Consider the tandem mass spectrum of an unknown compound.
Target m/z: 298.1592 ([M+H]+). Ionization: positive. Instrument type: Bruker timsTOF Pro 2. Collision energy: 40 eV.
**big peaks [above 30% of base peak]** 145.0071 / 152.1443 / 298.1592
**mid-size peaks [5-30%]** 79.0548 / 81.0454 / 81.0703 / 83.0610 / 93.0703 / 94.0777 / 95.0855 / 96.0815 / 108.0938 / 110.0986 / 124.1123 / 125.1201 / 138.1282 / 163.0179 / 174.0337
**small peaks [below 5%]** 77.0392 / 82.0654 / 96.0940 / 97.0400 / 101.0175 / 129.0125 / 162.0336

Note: [M+H]+ assumed; M = 298.1592 - 1.0073 = 297.1519 Da.
Considering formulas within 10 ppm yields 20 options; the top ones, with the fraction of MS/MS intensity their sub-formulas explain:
C14H20F5N +1.1 ppm, 89%
C14H23N3O2S +2.8 ppm, 97%
C12H25FNO4P +4.7 ppm, 85%
C11H21F2N3O4 +6.4 ppm, 84%
In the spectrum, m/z 83.0610 is attributed to C4H7N2+ from C14H23N3O2S, which C14H20F5N cannot reproduce.
The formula C14H23N3O2S best accounts for the observed fragments, at +2.8 ppm and RDBE 5.
Fragment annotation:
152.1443 C10H18N+, loss of C4H6N2O2S
145.0071 C4H5N2O2S+, loss of C10H19N
125.1201 C8H15N+, loss of C6H9N2O2S
124.1123 C8H14N+, loss of C6H10N2O2S
108.0938 C8H12+, loss of C6H12N3O2S
93.0703 C7H9+, loss of C7H15N3O2S
79.0548 C6H7+, loss of C8H17N3O2S
We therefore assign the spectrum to Cn1cnc(S(=O)(=O)N2CCC3(CCCCC3)CC2)c1, a compound of formula C14H23N3O2S.
